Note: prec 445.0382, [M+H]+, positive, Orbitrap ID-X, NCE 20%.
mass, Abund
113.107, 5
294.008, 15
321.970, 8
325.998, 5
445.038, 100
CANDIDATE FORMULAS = C18H18Cl2N2O5S (-1.0 ppm), C13H5F5N10OS (+4.6 ppm), C11H17ClN6O7S2 (+4.6 ppm); 195 CHNOPSFCl formulas within 5 ppm
FORMULA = C18H18Cl2N2O5S
SMILES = COc1ccc(NC(=O)c2cc(S(=O)(=O)N3CCOCC3)c(Cl)cc2Cl)cc1
